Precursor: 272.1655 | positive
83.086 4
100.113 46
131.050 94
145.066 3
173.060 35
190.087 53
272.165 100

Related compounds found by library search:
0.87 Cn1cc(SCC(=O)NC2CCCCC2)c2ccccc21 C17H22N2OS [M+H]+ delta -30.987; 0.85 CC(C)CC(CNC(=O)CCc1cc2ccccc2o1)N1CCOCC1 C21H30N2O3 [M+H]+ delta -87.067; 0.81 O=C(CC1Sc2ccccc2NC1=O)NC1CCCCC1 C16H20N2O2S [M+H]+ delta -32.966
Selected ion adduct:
[M+H]+
Empirical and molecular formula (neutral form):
C17H21NO2
Elemental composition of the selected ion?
C17H22NO2+
Identify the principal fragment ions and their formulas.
190.087 C11H12NO2+, 173.060 C11H9O2+, 131.050 C9H7O+, 100.113 C6H14N+, 83.086 C6H11+
RDBE:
8
Substructures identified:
amide; benzene ring; furan
Structure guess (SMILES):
O=C(CCc1cc2ccccc2o1)NC1CCCCC1
Structure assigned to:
3-(1-benzofuran-2-yl)-N-cyclohexylpropanamide
Which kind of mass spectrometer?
Bruker timsTOF Pro 2
Energy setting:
20 eV
CCS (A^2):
168.4
